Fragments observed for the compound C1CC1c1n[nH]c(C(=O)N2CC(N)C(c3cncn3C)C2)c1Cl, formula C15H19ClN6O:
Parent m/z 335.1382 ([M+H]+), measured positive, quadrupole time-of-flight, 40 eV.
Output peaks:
- ABUNDANT (30-100%): 109.077 [C6H9N2+],169.017 [C7H6ClN2O+],150.103 [C8H12N3+],167.130 [C8H15N4+]
- LESS ABUNDANT (5-30%): 210.044 [C9H9ClN3O+],121.077 [C7H9N2+],77.039,124.088 [C6H10N3+],123.092 [C7H11N2+],95.060 [C5H7N2+],133.076 [C8H9N2+],122.084 [C7H10N2+],107.061 [C6H7N2+],97.076 [C5H9N2+]
CCS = 182.1
